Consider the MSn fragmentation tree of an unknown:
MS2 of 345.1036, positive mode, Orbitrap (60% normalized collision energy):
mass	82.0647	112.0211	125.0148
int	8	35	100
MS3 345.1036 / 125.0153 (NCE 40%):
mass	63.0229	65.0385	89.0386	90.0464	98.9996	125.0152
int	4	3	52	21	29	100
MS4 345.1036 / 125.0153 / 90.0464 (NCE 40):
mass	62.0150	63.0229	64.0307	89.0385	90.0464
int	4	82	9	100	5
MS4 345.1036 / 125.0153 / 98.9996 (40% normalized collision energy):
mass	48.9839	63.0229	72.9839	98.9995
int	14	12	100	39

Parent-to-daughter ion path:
C15H22ClN2O3S+, minus C8H16N2O3S gives C7H6Cl+, minus Cl gives C7H6+
C15H22ClN2O3S+, minus C8H16N2O3S gives C7H6Cl+, minus C2H2 gives C5H4Cl+
adduct	[M+H]+
formula	C15H21ClN2O3S
smiles	CN(C)C(=O)C1CCN(S(=O)(=O)Cc2ccc(Cl)cc2)CC1
